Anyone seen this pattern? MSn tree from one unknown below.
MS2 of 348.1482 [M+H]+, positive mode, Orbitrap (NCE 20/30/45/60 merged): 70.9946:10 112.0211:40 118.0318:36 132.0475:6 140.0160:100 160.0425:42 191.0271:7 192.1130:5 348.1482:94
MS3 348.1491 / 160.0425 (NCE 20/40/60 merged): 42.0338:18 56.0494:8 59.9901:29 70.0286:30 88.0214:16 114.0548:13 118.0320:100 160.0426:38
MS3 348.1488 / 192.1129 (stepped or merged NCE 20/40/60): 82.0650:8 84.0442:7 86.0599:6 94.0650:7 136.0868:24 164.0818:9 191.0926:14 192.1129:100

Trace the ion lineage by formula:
C16H22N5O2S+, minus C6H8N2OS gives C10H14N3O+
{"formula": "C16H21N5O2S", "smiles": "Cc1cc(CNC(=O)c2sc(C)nc2C)nc(N2CCOCC2)n1"}
